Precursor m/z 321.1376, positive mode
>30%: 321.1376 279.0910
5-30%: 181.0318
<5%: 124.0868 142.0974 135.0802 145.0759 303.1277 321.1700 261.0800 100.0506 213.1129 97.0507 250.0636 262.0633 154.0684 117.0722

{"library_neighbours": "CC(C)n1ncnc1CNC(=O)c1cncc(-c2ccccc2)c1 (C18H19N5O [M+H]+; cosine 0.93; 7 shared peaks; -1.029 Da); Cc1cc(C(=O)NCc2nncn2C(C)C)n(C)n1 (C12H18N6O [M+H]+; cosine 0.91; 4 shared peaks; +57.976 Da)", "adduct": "[M+H]+", "formula": "C15H20N4O2S", "fragments": "279.0910 C12H15N4O2S+; 181.0318 C9H9O2S+; 124.0868 C6H10N3+", "groups": "sulfonamide, benzene ring", "smiles": "c12cc(S(=O)(=O)NCc3ncnn3C(C)C)ccc1CCC2", "instrument": "Orbitrap ID-X", "collision_energy": "NCE 20%"}
